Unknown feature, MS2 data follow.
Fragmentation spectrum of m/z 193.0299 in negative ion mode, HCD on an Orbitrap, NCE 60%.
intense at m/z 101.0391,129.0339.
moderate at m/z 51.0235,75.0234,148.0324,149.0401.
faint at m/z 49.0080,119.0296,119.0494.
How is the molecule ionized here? [M-H]-
From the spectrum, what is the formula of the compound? C10H7FO3
Annotation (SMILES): c1oc2cc(F)ccc2c1CC(=O)O
